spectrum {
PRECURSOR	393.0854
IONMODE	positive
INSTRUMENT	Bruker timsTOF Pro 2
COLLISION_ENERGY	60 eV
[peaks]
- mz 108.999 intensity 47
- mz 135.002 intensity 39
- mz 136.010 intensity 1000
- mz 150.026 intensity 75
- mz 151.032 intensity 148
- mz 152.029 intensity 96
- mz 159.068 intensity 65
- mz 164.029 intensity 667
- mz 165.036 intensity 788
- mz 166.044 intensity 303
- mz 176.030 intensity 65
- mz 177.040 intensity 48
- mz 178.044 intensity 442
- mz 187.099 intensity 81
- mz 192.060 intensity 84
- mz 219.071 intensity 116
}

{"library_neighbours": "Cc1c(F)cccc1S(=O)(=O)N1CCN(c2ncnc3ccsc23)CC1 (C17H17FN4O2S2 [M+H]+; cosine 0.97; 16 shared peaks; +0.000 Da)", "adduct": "[M+H]+", "formula": "C17H17FN4O2S2", "fragments": "166.044 C7H8N3S+", "groups": "sulfonamide, benzene ring, piperazine, thiophene, pyrimidine, aryl fluoride", "smiles": "Cc1cccc(S(=O)(=O)N2CCN(c3ncnc4ccsc34)CC2)c1F", "name": "1-(2-fluoro-3-methylbenzenesulfonyl)-4-{thieno[3,2-d]pyrimidin-4-yl}piperazine"}
